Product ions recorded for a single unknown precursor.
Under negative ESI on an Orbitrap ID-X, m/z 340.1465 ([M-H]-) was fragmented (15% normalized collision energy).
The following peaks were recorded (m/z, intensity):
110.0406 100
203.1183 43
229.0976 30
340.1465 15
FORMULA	C19H20FN3O2
SMILES	CCC(=O)N1CCc2ccc(NC(=O)Nc3ccccc3F)cc2C1
